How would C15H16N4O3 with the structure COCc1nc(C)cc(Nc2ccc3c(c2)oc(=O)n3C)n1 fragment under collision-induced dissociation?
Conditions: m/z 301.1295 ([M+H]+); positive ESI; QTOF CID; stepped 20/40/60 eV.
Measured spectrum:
m/z 92.050 = 6 [C6H6N+]; 143.061 = 8; 157.068 = 5; 159.056 = 7; 171.056 = 13; 184.088 = 7; 188.059 = 26; 201.068 = 8; 228.078 = 17; 269.104 = 17 [C14H13N4O2+]; 301.131 = 100 [C15H17N4O3+]
Collision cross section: 176.2
